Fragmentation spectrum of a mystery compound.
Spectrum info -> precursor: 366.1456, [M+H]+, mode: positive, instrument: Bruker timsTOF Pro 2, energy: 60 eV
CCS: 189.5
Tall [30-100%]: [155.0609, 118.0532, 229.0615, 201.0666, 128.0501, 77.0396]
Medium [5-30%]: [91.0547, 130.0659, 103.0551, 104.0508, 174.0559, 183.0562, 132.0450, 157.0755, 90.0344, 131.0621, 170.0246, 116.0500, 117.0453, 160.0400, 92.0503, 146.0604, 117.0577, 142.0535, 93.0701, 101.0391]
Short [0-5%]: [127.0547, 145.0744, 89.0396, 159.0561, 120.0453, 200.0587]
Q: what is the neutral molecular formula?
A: C20H19N3O4
Q: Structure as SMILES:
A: Cc1c(C(=O)O)cnn1-c1ccc(C(=O)N2CCCC2c2ccco2)cc1
Q: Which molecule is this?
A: 1-{4-[2-(furan-2-yl)pyrrolidine-1-carbonyl]phenyl}-5-methyl-1H-pyrazole-4-carboxylic acid
